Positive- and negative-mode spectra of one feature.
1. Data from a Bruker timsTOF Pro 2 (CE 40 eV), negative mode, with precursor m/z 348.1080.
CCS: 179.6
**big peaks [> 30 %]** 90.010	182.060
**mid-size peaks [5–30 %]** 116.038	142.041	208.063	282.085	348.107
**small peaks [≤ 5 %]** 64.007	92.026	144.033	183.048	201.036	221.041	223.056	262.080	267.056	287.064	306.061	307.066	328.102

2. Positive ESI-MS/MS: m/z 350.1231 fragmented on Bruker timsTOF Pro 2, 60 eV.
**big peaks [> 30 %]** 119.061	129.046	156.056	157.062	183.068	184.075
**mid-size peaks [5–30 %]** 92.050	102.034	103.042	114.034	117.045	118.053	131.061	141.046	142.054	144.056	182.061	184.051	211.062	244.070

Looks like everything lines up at 349.1153 from 348.1080 as [M-H]-; 349.1158 from 350.1231 as [M+H]+ neutral.
FORMULA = C16H14F3N5O
FRAGMENTS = from the [M-H]- precursor, 328.102 C16H12F2N5O-, 208.063 C11H6N5-, 90.010 C4N3-
SMILES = C=CCN(CC(F)(F)F)C(=O)c1ccc(-n2ncc(C#N)c2N)cc1
